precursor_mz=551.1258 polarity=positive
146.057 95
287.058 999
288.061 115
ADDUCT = [2M+Na]+
NEUTRAL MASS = 264.0681
FORMULA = C11H12N4O2S
RDBE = 8
INSTRUMENT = Bruker timsTOF Pro 2
COLLISION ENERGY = 40 eV
CCS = 220.4
